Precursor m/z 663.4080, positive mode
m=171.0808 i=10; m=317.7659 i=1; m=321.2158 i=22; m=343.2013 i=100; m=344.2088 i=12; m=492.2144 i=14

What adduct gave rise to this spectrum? [2M+Na]+
Neutral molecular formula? C18H28N2O3
Structural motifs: alcohol, urea, benzene ring, piperidine
Can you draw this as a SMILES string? Cc1cc(C)cc(OCCNC(=O)N2CCCC(C(C)O)C2)c1
Instrument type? Bruker timsTOF Pro 2
Energy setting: 20/40/60 eV combined
Collision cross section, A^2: 245.4
